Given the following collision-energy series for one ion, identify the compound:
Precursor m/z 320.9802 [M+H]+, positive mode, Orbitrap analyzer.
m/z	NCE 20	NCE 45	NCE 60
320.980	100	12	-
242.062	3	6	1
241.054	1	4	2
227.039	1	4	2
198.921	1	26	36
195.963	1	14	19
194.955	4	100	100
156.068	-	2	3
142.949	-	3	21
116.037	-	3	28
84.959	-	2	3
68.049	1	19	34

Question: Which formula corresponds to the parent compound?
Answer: C12H9BrN4S
Question: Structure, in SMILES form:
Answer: Brc1ccc(-c2nn3c(C4CC4)nnc3s2)cc1
